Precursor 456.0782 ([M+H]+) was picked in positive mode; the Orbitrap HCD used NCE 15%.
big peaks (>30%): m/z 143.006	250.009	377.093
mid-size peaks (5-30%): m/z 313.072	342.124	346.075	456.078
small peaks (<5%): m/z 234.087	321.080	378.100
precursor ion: C19H20ClFN3O5S+
fragments: 377.093 C18H17ClFN3O3+; 342.124 C18H17FN3O3+; 250.009 C9H10ClFNO2S+; 143.006 C7H5ClF+
formula: C19H19ClFN3O5S
name: N-(2-chloro-6-fluorobenzyl)-N-{[3-(2,5-dimethoxyphenyl)-1,2,4-oxadiazol-5-yl]methyl}methanesulfonamide
smiles: c1c(OC)ccc(OC)c1-c1noc(CN(Cc2c(F)cccc2Cl)S(C)(=O)=O)n1
